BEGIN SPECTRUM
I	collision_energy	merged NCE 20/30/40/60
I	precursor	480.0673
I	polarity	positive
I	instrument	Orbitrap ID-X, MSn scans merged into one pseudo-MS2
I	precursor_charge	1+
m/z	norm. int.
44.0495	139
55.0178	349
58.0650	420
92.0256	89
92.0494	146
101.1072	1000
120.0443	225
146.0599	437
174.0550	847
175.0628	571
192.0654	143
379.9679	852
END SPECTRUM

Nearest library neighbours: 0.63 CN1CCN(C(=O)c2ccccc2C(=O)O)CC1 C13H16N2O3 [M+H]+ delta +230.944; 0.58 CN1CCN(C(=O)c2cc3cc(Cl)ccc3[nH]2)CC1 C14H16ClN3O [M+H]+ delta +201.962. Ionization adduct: [M+H]+. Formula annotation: C21H23BrClN3O3. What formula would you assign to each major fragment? 379.9679 C16H12BrClNO3+; 174.0550 C10H8NO2+; 146.0599 C9H8NO+; 120.0443 C7H6NO+; 101.1072 C5H13N2+; 92.0494 C6H6N+; 58.0650 C3H8N+; 55.0178 C3H3O+. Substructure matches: amide, tertiary amine, benzene ring, piperazine, aryl chloride, aryl bromide. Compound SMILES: CC(Oc1ccc(Cl)cc1Br)C(=O)Nc1ccccc1C(=O)N1CCN(C)CC1. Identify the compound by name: 2-(2-bromo-4-chlorophenoxy)-N-{2-[(4-methyl-1-piperazinyl)carbonyl]phenyl}propanamide.
